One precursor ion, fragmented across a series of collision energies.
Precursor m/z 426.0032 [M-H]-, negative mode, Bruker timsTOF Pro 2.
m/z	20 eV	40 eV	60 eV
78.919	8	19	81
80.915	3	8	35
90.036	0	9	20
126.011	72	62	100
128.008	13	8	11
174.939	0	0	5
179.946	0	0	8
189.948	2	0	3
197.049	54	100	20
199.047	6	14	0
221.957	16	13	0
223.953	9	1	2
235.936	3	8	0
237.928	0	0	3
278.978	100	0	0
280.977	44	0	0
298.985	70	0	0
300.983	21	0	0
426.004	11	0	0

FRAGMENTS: 197.049 C9H10ClN2O-, 78.919 Br-
FORMULA: C17H16BrClFN3O2
SMILES: CN(CC(=O)Nc1ccccc1Cl)C(=O)CNc1ccc(Br)cc1F
